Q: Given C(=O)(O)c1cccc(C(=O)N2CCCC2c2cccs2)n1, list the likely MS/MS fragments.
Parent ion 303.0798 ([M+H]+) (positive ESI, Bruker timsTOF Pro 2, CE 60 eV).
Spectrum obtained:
mass: [77.039, 91.055, 94.029, 97.011, 103.055, 104.063, 122.023, 135.027]
rel: [0.15, 0.23, 0.30, 1.00, 0.26, 0.16, 0.34, 0.16]
